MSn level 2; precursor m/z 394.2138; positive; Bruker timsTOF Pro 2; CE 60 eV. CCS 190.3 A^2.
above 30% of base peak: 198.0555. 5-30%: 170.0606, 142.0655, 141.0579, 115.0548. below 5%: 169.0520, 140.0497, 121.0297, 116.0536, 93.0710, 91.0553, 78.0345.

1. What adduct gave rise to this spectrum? [M+H]+
2. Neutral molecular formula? C23H27N3O3
3. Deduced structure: NC(=O)CC1CCC2CN(C(=O)c3ccc(Oc4cccnc4)cc3)CCC2C1
